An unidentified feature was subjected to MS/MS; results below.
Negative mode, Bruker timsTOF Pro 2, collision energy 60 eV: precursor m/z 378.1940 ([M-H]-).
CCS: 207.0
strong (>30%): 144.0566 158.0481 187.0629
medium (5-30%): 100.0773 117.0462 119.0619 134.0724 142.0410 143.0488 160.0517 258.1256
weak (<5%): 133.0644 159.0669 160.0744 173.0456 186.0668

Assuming [M-H]-, what neutral mass results? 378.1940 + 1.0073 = 379.2013 Da.
Formula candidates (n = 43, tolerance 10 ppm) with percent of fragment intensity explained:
C21H25N5O2 +1.2 ppm, 100%
C16H26ClN9 +3.4 ppm, 100%
C19H24F3N5 +7.6 ppm, 100%
C16H23F2N9 -8.4 ppm, 100%
Coverage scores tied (C21H25N5O2, C16H26ClN9); formula set to C21H25N5O2 (+1.2 ppm, RDBE 12).
Fragment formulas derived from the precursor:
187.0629 C9H7N4O-, loss of C12H17NO
160.0517 C8H6N3O-, loss of C13H18N2O
159.0669 C8H7N4-, loss of C13H17NO2
144.0566 C8H6N3-, loss of C13H18N2O2
142.0410 C8H4N3-, loss of C13H20N2O2
134.0724 C7H8N3-, loss of C14H16N2O2
133.0644 C9H9O-, loss of C12H15N5O
117.0462 C7H5N2-, loss of C14H19N3O2
100.0773 C5H10NO-, loss of C16H14N4O
Proposed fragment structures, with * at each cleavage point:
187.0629 *C(=O)Nc1ncnc2[nH]c(C)c(C)c12
159.0669 *Nc1ncnc2[nH]c(C)c(C)c12
144.0566 *c1ncnc2[nH]c(C)c(C)c12
100.0773 *N(C)C(=O)C(C)C
Solution: N-{5,6-dimethyl-7H-pyrrolo[2,3-d]pyrimidin-4-yl}-4-[(N,2-dimethylpropanamido)methyl]benzamide (C21H25N5O2), SMILES c1cc(C(=O)Nc2ncnc3[nH]c(C)c(C)c23)ccc1CN(C)C(=O)C(C)C.
